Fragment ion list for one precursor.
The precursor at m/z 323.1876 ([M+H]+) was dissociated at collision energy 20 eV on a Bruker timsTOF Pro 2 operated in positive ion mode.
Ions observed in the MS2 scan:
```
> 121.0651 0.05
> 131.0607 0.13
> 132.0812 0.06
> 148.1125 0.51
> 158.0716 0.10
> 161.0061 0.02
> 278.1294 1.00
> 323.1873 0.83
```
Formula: C19H22N4O
Annotation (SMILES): CN(C)CC(NC(=O)Cn1ncc2ccccc21)c1ccccc1
Compound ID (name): N-[2-(dimethylamino)-1-phenylethyl]-2-(1H-indazol-1-yl)acetamide
